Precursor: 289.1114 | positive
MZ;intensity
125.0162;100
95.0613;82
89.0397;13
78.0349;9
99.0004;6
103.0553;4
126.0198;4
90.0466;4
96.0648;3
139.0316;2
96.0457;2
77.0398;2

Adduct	[M+H]+
Candidate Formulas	C14H22ClO2P (-1.6 ppm), C16H17ClN2O (+4.1 ppm), C19H13FN2 (-7.5 ppm), C9H14ClFN8 (+9.5 ppm); 36 CHNOPSFCl formulas within 10 ppm
Formula	C16H17ClN2O
Fragments	125.0162 C7H6Cl+, 95.0613 C5H7N2+, 89.0397 C7H5+
Diagnostic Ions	125.0162 = chlorobenzyl
Name	2-(4-chlorophenyl)-3-methyl-N-(pyridin-4-yl)butanamide
Smiles	c1cc(Cl)ccc1C(C(=O)Nc1ccncc1)C(C)C
Instrument	Bruker timsTOF Pro 2
Collision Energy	60 eV
